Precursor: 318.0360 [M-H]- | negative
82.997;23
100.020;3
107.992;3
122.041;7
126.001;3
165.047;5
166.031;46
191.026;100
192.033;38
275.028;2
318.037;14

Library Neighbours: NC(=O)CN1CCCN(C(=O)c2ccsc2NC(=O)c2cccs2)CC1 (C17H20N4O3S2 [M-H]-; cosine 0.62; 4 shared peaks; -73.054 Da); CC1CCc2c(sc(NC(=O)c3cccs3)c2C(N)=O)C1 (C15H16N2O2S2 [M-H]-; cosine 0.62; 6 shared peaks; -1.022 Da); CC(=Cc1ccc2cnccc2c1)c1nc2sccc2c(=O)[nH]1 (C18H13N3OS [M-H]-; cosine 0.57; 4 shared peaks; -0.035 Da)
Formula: C14H10FN3O3S
Groups: amide, benzene ring, thiophene, aryl fluoride
Smiles: n1(C(C(N)=O)c2ccc(F)cc2)nc(-c2cccs2)oc1=O
Instrument: Bruker timsTOF Pro 2
Collision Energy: 20/40/60 eV combined
Ccs: 169.0
